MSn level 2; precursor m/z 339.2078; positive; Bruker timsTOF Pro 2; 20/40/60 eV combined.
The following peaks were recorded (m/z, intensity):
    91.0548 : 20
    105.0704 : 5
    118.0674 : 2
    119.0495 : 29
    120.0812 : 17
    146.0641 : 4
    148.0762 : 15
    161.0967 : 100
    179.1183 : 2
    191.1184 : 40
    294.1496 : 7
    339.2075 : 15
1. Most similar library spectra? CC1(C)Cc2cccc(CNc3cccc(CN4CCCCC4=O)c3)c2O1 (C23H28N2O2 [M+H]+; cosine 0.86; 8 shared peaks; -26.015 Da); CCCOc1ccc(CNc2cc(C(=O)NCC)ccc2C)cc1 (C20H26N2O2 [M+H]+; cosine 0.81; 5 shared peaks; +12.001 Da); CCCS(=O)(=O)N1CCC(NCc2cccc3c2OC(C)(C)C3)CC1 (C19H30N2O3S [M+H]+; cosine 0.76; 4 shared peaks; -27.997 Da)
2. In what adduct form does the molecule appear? [M+H]+
3. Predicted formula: C21H26N2O2
4. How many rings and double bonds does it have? 10
5. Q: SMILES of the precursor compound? Cc1ccc(NCc2cccc3c2OC(C)(C)C3)cc1C(=O)N(C)C
